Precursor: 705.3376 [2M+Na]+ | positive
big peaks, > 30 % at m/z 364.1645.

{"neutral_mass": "341.1739", "formula": "C19H23N3O3", "instrument": "Bruker timsTOF Pro 2", "collision_energy": "20 eV", "ccs": "278.6"}
